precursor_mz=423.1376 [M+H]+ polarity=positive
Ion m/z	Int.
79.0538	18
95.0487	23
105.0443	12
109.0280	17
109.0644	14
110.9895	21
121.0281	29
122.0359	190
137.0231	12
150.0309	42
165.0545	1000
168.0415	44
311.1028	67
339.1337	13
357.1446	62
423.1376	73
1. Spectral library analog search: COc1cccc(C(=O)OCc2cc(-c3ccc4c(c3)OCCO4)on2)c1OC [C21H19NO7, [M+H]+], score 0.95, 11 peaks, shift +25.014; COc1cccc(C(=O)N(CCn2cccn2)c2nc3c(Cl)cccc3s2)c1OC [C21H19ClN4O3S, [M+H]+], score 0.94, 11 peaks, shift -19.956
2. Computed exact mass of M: 422.1300
3. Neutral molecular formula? C23H22N2O4S
4. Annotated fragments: 311.1028 C17H15N2O4+; 165.0545 C9H9O3+; 150.0309 C8H6O3+; 122.0359 C7H6O2+
5. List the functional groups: amide; methoxy; benzene ring; thiophene
6. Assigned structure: c1ccc(C(=O)N2CCCc3ccc(NC(=O)c4cccc(OC)c4OC)cc32)s1
7. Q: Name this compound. 2,3-dimethoxy-N-[1-(thiophene-2-carbonyl)-1,2,3,4-tetrahydroquinolin-7-yl]benzamide
8. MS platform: Orbitrap ID-X
9. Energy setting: stepped or merged NCE 20/30/60
